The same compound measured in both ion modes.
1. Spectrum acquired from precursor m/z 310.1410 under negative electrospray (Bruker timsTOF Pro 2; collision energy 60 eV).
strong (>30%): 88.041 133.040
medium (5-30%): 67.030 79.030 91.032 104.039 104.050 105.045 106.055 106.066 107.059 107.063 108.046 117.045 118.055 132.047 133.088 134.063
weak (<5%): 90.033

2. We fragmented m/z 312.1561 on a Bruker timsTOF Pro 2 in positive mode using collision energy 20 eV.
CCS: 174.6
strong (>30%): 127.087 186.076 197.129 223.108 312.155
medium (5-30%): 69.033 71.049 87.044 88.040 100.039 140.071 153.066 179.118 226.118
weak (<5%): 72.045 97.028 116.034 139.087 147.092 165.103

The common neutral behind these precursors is 311.1483 from 310.1410 as [M-H]-, 311.1488 from 312.1561 as [M+H]+.
FORMULA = C14H21N3O5
FRAGMENTS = from the [M+H]+ precursor, 223.108 C11H15N2O3+; 197.129 C10H17N2O2+; 186.076 C8H12NO4+; 179.118 C10H15N2O+; 127.087 C6H11N2O+
SMILES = COCCn1cc(C2OCCC2C(=O)NC(C)C(=O)O)cn1
